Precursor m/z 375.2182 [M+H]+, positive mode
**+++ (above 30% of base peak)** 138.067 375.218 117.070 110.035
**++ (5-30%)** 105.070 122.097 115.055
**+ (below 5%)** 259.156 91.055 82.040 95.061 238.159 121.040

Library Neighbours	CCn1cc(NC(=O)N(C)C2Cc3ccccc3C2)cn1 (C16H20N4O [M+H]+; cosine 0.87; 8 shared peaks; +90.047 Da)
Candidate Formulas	C23H26N4O (+0.7 ppm), C10H25F3N10O2 (-1.3 ppm), C15H30N6O3S (+2.4 ppm); 52 CHNOPSFCl formulas within 10 ppm
Formula	C23H26N4O
Fragments	259.156 C14H19N4O+; 138.067 C6H8N3O+; 122.097 C8H12N+; 117.070 C9H9+; 115.055 C9H7+; 110.035 C4H4N3O+; 105.070 C8H9+
Smiles	CCn1cc(NC(=O)N(Cc2ccc(C)cc2)C2CCc3ccccc32)cn1
Name	1-(2,3-dihydro-1H-inden-1-yl)-3-(1-ethyl-1H-pyrazol-4-yl)-1-[(4-methylphenyl)methyl]urea
Instrument	Bruker timsTOF Pro 2
Collision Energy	20/40/60 eV combined
Ccs	201.1
